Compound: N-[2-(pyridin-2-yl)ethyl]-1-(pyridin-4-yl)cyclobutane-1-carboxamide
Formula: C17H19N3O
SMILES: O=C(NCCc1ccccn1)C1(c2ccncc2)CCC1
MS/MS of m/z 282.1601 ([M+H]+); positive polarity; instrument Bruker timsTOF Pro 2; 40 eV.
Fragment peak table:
#1 106.0655=100 <C7H8N+>
#2 130.0656=70 <C9H8N+>
#3 132.0812=26 <C9H10N+>
#4 117.0576=25 <C8H7N+>
#5 149.0715=22 <C8H9N2O+>
#6 78.0338=6 <C5H4N+>
#7 104.0500=4 <C7H6N+>
#8 115.0547=3 <C9H7+>
